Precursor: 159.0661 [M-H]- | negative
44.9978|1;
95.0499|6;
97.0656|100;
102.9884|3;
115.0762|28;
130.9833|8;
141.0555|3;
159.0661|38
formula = C7H12O4
fragments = 141.0555 C7H9O3-, 115.0762 C6H11O2-, 97.0656 C6H9O-, 95.0499 C6H7O-
class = Fatty acids and conjugates
np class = Fatty acids > Fatty Acids and Conjugates
name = pimelic acid
smiles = O=C(O)CCCCCC(=O)O
reported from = Caenorhabditis elegans
instrument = Orbitrap ID-X
collision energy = NCE 20%
